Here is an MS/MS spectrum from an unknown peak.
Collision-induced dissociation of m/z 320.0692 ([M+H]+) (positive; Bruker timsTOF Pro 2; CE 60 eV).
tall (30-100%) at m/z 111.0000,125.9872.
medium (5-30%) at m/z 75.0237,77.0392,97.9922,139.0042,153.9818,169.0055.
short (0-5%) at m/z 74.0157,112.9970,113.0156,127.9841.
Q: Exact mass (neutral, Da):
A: 319.0611
Q: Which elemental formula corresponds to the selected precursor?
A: C16H15ClNO4+
Q: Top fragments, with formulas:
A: 169.0055 C8H6ClO2+; 125.9872 C6H3ClO+; 111.0000 C6H4Cl+
Q: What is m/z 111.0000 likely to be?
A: C6H4Cl+
Q: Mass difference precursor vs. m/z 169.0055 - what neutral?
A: C8H9NO2
Q: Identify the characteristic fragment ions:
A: 77.0392 = phenyl
Q: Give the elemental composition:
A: C16H14ClNO4
Q: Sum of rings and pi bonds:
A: 10
Q: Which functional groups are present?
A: ester; amide; methoxy; benzene ring; aryl chloride
Q: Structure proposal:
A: COC(=O)c1ccc(NC(=O)c2cc(Cl)ccc2OC)cc1
